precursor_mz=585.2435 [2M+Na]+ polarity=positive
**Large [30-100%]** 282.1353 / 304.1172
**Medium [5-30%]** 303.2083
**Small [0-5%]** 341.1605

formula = C15H15N5O
fragments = 304.1172 C15H15N5NaO+
instrument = Bruker timsTOF Pro 2
collision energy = 40 eV
ccs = 233.5
